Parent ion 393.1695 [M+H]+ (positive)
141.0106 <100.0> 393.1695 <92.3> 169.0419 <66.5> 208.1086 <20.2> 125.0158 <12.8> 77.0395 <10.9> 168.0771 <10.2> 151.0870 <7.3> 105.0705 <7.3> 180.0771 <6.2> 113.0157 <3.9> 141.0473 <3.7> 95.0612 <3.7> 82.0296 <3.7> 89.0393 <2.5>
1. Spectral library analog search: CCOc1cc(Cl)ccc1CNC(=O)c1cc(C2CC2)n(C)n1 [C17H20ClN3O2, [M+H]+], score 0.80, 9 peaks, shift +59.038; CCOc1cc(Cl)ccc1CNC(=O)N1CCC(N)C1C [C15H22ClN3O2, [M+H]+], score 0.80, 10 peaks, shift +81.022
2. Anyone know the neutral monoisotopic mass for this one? 392.1615
3. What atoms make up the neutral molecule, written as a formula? C19H25ClN4O3
4. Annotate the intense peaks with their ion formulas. 208.1086 C10H14N3O2+; 169.0419 C9H10ClO+; 141.0106 C7H6ClO+
5. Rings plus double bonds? 9
6. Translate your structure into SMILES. CCOc1c(Cl)cccc1CNC1CCN(c2cc(=O)n(C)c(=O)n2C)C1
7. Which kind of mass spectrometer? Bruker timsTOF Pro 2
8. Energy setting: stepped 20/40/60 eV
9. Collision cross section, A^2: 186.5
